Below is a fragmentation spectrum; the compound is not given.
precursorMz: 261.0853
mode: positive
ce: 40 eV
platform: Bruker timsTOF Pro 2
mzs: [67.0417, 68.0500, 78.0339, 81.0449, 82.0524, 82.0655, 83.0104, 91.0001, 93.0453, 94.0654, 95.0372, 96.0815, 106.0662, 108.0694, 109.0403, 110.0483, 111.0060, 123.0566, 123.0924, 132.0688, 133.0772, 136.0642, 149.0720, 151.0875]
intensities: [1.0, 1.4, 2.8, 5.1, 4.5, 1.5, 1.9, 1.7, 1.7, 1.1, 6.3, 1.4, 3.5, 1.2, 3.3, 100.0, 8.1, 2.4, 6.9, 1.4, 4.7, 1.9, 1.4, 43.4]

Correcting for [M+H]+, the parent compound comes out at 261.0853 - 1.0073 = 260.0780 Da.
formula_candidates=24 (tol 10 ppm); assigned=C11H11F3N2O2; error=+2.9 ppm; rdbe=6
MS2 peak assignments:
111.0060 C3H2F3O+, loss of C8H10N2O
82.0524 C4H6N2+, loss of C7H6F3O2
81.0449 C4H5N2+, loss of C7H7F3O2
Annotated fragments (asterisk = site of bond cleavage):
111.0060 *C(=O)CC(F)(F)F
Conclusion: 3,3,3-trifluoro-1-{3-methyl-1H,2H,3H-pyrido[2,3-b][1,4]oxazin-1-yl}propan-1-one, C11H11F3N2O2, n1cccc2c1OC(C)CN2C(=O)CC(F)(F)F.
